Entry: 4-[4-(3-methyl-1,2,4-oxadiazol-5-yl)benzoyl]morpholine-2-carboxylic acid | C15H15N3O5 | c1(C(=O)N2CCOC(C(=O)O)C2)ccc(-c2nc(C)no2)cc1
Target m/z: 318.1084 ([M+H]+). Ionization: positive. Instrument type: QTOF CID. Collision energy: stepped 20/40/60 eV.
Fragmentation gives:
75.023:11 86.060:3 90.034:8 103.018:33 118.029:3 132.021:4 159.056:23 187.051:100 272.103:7 318.107:10
CCS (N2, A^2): 174.9
